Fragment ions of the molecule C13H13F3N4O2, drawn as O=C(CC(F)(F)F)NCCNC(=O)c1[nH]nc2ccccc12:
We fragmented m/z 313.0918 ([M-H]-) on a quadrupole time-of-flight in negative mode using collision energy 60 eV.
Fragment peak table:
# dominant
117.046 [C7H5N2-]
# intermediate
156.057 [C9H6N3-],142.043,141.046
# minor
184.052,184.048
